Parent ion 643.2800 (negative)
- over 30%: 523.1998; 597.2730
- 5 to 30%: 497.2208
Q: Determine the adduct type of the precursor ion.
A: [M+HCOO]-
Q: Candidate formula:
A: C31H42N4O6S
Q: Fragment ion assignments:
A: 597.2730 C31H41N4O6S-
Q: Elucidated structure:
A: C1CCCCC1C(NC(=O)C(C)N(C)C(=O)OC(C)(C)C)C(=O)N1CCCC1c1nc(C(=O)c2cccc(O)c2)cs1
Q: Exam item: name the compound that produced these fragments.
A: cIAP1 ligand 1
Q: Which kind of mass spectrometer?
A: Orbitrap ID-X
Q: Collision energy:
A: NCE 15%
